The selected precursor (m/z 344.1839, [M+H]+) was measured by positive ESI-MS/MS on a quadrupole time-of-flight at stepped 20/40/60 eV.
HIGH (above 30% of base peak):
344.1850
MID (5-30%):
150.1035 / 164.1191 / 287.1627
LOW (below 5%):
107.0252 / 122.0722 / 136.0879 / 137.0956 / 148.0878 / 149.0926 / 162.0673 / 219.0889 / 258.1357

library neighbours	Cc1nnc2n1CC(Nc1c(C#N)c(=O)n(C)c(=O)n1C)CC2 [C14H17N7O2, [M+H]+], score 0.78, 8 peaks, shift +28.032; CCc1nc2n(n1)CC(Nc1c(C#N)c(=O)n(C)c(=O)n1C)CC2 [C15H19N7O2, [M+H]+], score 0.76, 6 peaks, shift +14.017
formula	C16H21N7O2
fragments	287.1627 C14H19N6O+, 164.1191 C9H14N3+, 150.1035 C8H12N3+
smiles	CC(C)c1nnc2n1CC(Nc1c(C#N)c(=O)n(C)c(=O)n1C)CC2
